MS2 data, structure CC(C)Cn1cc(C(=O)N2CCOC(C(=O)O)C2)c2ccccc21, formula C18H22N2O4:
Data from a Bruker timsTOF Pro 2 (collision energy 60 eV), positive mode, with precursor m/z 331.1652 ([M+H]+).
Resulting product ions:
Low abundance (<5%): [86.0605 / 200.1081]
Less abundant (5-30%): [89.0393]
Abundant (>30%): [116.0502 / 144.0450]
CCS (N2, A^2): 177.9
